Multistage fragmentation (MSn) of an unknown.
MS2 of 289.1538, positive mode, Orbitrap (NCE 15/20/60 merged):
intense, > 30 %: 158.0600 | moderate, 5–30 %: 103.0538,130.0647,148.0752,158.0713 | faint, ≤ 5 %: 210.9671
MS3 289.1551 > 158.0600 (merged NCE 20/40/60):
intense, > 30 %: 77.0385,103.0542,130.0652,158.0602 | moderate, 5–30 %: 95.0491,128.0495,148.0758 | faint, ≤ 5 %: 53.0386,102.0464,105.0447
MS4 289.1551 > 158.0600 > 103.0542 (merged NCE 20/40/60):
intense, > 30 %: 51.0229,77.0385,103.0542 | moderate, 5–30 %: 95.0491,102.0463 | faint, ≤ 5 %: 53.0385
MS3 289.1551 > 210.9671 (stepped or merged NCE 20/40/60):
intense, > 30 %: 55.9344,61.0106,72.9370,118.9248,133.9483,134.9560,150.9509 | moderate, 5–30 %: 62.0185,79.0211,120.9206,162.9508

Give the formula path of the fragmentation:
C16H21N2O3+ -(C6H13NO2)-> C10H8NO+ -(C2HNO)-> C8H7+
adduct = [M+H]+
formula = C16H20N2O3
smiles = C(C)C(C)C(NC(=O)c1ccc2c(ccn2C)c1)C(=O)O
